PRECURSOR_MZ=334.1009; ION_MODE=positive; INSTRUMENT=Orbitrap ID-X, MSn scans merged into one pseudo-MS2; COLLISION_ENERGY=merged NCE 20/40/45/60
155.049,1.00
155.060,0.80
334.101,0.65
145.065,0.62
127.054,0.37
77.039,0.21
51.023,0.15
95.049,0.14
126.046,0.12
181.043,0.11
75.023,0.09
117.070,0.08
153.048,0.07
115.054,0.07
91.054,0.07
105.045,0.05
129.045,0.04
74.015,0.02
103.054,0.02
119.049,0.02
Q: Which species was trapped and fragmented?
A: [M+H]+
Q: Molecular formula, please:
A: C19H15N3OS
Q: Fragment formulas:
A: 155.049 C11H7O+, 127.054 C10H7+, 77.039 C6H5+
Q: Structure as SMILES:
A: Cc1cc(C)c2sc(NC(=O)c3ccc4ccccc4c3)nc2n1
